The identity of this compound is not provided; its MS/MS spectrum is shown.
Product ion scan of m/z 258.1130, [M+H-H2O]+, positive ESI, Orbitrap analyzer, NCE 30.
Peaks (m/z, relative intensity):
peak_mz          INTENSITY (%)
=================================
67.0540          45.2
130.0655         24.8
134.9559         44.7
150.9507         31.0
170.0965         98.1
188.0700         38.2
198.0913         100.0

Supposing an [M+H-H2O]+ ion, M works out to 258.1130 + 17.0033 = 275.1163 Da.
At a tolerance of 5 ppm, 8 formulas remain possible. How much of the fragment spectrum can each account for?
C8H17N7O2S -0.6 ppm, 12%
C7H19ClFN5O3 +0.9 ppm, 26%
C15H17NO4 +1.9 ppm, 80%
C12H18FNO5 -2.2 ppm, 12%
C13H19F2NOS +2.7 ppm, 18%
Fragments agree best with C15H17NO4, which has 8 rings plus double bonds and a +1.9 ppm error.
Main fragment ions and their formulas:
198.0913 C13H12NO+, loss of acetic acid (C2H4O2)
188.0700 C11H10NO2+, loss of C4H6O
170.0965 C12H12N+, loss of C3H4O3
130.0655 C9H8N+, loss of C6H8O3
67.0540 C5H7+, loss of C10H9NO3
What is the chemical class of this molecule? Carboxylic acids and derivatives / Amino acids, peptides, and analogues
Annotation: O=Cc1ccc(NC(C=CC=CCO)CC(=O)O)cc1, C15H17NO4
